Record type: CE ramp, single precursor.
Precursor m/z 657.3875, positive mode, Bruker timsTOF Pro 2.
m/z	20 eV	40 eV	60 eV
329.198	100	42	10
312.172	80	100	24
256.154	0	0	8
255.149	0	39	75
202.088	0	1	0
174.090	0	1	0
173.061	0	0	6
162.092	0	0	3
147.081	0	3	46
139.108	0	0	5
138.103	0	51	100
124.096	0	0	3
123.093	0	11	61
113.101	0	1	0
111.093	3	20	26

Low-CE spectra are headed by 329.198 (C18H25N4O2+); high-CE spectra are headed by 138.103 (C7H12N3+).
1. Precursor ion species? [2M+H]+
2. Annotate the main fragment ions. 329.198 C18H25N4O2+; 312.172 C18H22N3O2+; 147.081 C10H11O+; 138.103 C7H12N3+; 123.093 C7H11N2+; 111.093 C6H11N2+
3. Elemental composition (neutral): C18H24N4O2
4. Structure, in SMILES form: c1cc(OC)c2c(c1)C(N)(C(=O)NCc1cn(C)nc1CC)CC2
